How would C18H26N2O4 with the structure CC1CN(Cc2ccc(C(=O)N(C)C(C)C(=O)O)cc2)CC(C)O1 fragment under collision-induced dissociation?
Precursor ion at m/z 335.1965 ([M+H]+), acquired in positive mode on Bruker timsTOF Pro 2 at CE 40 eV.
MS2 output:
strong (>30%): 91.0545 102.0551 118.0416 119.0858 133.0887 145.0651 147.1044 176.1073 192.1022 220.0978
medium (5-30%): 117.0700 119.0729
CCS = 191.0
